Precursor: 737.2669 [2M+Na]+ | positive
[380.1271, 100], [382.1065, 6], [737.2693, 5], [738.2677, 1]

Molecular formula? C20H20FNO4
Major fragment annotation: 380.1271 C20H20FNNaO4+
Which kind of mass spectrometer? Bruker timsTOF Pro 2
Collision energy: 20 eV
CCS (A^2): 261.6
